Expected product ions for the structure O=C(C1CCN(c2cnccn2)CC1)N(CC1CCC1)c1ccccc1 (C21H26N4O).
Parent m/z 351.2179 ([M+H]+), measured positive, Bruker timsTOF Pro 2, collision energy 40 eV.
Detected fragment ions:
- high [30-100%]: 108.0559,162.1031,190.0983
- mid [5-30%]: 134.0721,160.0878,172.0876
- low [0-5%]: 79.0296,81.0449,82.0653,94.0653,96.0560,106.0657,122.0728,145.0765,146.0736,188.1082,351.2194
CCS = 189.3
